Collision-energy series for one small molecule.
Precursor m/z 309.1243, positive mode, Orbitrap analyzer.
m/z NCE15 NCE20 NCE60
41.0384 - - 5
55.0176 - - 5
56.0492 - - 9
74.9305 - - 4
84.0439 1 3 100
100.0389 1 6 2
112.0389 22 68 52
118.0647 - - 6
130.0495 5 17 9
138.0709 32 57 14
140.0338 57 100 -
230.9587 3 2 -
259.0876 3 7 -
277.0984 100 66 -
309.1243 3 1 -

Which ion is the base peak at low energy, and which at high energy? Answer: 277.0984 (C14H14FN2O3+) and 84.0439 (C4H6NO+), respectively.
What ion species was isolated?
[M+H]+
From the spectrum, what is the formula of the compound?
C15H17FN2O4
Give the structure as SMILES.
COC(CNC(=O)CN1C(=O)CCC1=O)c1cccc(F)c1
